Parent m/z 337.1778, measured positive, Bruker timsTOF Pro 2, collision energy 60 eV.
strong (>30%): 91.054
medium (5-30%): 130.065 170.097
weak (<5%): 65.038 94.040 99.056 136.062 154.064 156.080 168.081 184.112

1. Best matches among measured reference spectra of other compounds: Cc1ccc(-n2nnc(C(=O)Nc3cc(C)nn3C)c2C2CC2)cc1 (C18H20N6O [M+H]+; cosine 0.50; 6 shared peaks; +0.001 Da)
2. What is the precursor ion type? [M+H]+
3. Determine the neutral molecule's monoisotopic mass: 336.1699
4. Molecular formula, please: C18H20N6O
5. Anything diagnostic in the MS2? 91.054 = benzyl/tropylium
6. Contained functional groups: tertiary amine, benzene ring, piperidine, pyrimidine
7. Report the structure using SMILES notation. N1(Cc2ccccc2)CCCC(c2nc(-c3nccc(N)n3)no2)C1
8. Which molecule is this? 2-[5-(1-benzylpiperidin-3-yl)-1,2,4-oxadiazol-3-yl]pyrimidin-4-amine
